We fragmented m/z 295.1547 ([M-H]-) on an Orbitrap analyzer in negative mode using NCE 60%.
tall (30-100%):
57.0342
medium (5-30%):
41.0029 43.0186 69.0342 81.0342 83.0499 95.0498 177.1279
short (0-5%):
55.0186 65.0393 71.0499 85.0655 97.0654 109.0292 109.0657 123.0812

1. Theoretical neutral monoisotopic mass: 296.1624
2. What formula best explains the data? C16H24O5
3. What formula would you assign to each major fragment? 83.0499 C5H7O-; 81.0342 C5H5O-; 57.0342 C3H5O-; 43.0186 C2H3O-; 41.0029 C2HO-
4. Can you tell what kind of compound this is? Lipids and lipid-like molecules > Fatty Acyls > Fatty acids and conjugates
5. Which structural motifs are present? carboxylic acid; ketone; alcohol
6. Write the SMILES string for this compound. CC(=O)CCCC=CC1CC(O)CC1C(O)C=CC(=O)O
